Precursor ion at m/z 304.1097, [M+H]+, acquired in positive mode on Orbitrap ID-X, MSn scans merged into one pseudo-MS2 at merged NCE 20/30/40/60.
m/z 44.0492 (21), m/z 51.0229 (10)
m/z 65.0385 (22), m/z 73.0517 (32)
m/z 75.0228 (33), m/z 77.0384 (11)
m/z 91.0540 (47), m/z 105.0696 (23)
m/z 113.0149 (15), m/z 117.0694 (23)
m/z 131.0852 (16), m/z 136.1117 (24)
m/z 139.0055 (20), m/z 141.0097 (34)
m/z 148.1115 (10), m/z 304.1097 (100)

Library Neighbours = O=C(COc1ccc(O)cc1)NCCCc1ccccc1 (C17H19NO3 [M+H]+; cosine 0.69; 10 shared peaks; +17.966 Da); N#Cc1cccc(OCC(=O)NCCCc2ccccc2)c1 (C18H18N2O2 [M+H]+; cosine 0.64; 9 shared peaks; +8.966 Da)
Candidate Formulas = C17H18ClNO2 (-0.6 ppm), C7H16ClF2N7O2 (+0.7 ppm), C8H20ClFN5O2P (-1.0 ppm), C12H15F2N3O4 (-2.1 ppm), C13H19FNO4P (-3.8 ppm); 21 CHNOPSFCl formulas within 5 ppm
Formula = C17H18ClNO2
Fragments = 141.0097 C7H6ClO+; 91.0540 C7H7+; 75.0228 C6H3+
Smiles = O=C(COc1ccc(Cl)cc1)NCCCc1ccccc1
